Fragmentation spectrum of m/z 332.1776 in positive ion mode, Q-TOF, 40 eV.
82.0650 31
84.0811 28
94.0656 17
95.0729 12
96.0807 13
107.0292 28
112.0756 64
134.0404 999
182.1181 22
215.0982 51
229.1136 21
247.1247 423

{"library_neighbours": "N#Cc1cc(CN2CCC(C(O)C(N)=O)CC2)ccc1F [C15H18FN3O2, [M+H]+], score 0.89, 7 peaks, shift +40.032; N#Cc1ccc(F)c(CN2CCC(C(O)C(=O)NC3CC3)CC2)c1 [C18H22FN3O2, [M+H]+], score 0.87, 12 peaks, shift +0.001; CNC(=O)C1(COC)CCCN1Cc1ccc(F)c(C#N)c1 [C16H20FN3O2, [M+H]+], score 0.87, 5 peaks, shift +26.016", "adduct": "[M+H]+", "formula": "C18H22FN3O2", "fragments": "247.1247 C14H16FN2O+, 215.0982 C13H12FN2+, 134.0404 C8H5FN+, 112.0756 C6H10NO+, 82.0650 C5H8N+", "smiles": "C1(NC(=O)C(O)C2CCN(Cc3ccc(F)c(C#N)c3)CC2)CC1", "name": "2-{1-[(3-cyano-4-fluorophenyl)methyl]piperidin-4-yl}-N-cyclopropyl-2-hydroxyacetamide"}
